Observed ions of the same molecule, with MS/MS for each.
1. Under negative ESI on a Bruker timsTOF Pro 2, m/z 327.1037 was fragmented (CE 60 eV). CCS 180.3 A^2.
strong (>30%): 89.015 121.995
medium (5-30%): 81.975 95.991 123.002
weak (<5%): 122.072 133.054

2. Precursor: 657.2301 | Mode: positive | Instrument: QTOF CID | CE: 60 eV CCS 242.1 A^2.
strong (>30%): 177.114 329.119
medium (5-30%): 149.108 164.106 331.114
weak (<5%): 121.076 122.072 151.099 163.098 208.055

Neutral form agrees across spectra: 328.1110 from 327.1037 as [M-H]-, 328.1114 from 657.2301 as [2M+H]+.
Q: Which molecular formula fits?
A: C15H16N6OS
Q: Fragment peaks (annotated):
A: from the [2M+H]+ precursor, 329.119 C15H17N6OS+; 208.055 C9H10N3OS+; 177.114 C9H13N4+; 151.099 C7H11N4+; 122.072 C6H8N3+
Q: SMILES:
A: N#Cc1ccsc1NC(=O)CN1CCn2c(nnc2C2CC2)C1
